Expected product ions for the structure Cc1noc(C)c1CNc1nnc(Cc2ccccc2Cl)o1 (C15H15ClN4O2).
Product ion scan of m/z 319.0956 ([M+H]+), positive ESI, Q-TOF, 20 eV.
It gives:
(68.0506, 0.02) C4H6N+
(110.0606, 0.84) C6H8NO+
(193.0172, 0.05) C9H6ClN2O+
(210.0433, 1.00) C9H9ClN3O+
(319.0963, 0.12) C15H16ClN4O2+
